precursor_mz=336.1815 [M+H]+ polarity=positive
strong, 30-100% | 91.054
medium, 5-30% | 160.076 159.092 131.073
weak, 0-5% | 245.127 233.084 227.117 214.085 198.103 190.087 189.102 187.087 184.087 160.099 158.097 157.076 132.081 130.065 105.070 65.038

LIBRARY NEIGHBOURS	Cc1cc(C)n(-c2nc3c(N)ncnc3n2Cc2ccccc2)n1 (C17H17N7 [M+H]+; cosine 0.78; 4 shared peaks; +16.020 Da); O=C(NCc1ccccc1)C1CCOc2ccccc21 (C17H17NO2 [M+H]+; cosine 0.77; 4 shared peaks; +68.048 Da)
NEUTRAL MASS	335.1746
FORMULA	C19H21N5O
PRECURSOR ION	C19H22N5O+
FRAGMENTS	245.127 C12H15N5O+; 214.085 C11H10N4O+; 132.081 C9H10N+; 131.073 C9H9N+; 91.054 C7H7+
DIAGNOSTIC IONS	91.054 = benzyl/tropylium
RDBE	12
GROUPS	amide; aniline nitrogen; benzene ring
SMILES	Cc1ccc(Nc2n[nH]nc2C(=O)N(C)Cc2ccccc2)cc1C
NAME	N-benzyl-5-((3,4-dimethylphenyl)amino)-N-methyl-1H-1,2,3-triazole-4-carboxamide
INSTRUMENT	Orbitrap ID-X
COLLISION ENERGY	NCE 60%
